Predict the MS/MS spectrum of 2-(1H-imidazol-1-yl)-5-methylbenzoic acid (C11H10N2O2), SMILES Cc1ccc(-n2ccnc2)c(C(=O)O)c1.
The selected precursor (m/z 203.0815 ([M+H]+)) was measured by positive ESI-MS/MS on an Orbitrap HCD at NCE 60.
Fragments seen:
77.0385 7 C6H5+
89.0384 7 C7H5+
95.0490 13 C6H7O+
103.0541 64 C8H7+
116.0493 7
117.0572 48
118.0412 9 C8H6O+
130.0650 100
142.0524 17 C9H6N2+
148.0755 8
158.0599 30
185.0708 10 C11H9N2O+
